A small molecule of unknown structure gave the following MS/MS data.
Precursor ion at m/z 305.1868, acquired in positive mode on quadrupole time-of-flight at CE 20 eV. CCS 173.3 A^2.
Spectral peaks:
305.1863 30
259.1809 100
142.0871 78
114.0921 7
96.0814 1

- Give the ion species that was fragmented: [M+H]+
- Formula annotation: C17H24N2O3
- What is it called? 2-methyl-1-{[(2,4,6-trimethylphenyl)carbamoyl]methyl}pyrrolidine-2-carboxylic acid
- Best-matching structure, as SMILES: Cc1cc(C)c(NC(=O)CN2CCCC2(C)C(=O)O)c(C)c1
